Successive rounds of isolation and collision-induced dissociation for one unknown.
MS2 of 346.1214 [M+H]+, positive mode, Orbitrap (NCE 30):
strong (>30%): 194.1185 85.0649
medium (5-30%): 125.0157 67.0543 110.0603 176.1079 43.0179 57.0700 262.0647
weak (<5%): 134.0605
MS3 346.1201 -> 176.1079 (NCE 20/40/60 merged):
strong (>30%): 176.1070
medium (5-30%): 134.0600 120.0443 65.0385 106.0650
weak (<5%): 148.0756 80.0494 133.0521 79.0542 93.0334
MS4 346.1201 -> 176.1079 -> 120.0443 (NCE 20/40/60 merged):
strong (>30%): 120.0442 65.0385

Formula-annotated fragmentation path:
C19H21ClNO3+ -(C8H7ClO2)-> C11H14NO+ -(C4H8)-> C7H6NO+
1. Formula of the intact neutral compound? C19H20ClNO3
2. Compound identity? 2-(4-chlorophenyl)-N-[2-(tetrahydro-2-furanylmethoxy)phenyl]acetamide
3. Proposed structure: O=C(Cc1ccc(Cl)cc1)Nc1ccccc1OCC1CCCO1
